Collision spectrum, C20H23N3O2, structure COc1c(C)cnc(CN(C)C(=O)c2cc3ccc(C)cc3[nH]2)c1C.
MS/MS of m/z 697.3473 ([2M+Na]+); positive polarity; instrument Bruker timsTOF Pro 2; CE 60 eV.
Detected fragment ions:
360.169; I=100
203.117; I=28
CCS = 259.4
